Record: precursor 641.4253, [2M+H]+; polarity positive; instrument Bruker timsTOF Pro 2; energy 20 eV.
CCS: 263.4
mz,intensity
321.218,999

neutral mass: 320.2100
formula: C18H28N2O3
